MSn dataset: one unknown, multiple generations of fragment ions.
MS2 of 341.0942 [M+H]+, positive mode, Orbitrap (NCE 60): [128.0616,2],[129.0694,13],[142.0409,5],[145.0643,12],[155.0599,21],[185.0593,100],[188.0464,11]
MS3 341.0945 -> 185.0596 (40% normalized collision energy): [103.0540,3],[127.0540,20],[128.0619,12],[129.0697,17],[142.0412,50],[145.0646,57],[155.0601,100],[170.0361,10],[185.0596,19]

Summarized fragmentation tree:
C18H17N2O3S+ -(C6H8N2OS)-> C12H9O2+
{"formula": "C18H16N2O3S", "smiles": "CNC(=O)c1ccsc1NC(=O)c1cc2ccccc2cc1OC"}
